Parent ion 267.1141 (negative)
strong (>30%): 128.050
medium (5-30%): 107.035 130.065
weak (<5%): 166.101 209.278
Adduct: [M-H]-
Candidate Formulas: C16H16N2O2 (+0.7 ppm), C9H16N8S (-1.8 ppm), C10H22Cl2N4 (-2.9 ppm), C8H20N4O4S (+3.2 ppm), C11H22FO4P (-9.7 ppm); 21 CHNOPSFCl formulas within 10 ppm
Formula: C16H16N2O2
Precursor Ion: C16H15N2O2-
Fragments: 130.065 C9H8N-, 128.050 C9H6N-, 107.035 C6H5NO-
Groups: amide, benzene ring, pyridine
Smiles: Cc1cc(=O)c(C(=O)N2CCCc3ccccc32)c[nH]1
Instrument: Bruker timsTOF Pro 2
Collision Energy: 60 eV
Ccs: 163.8
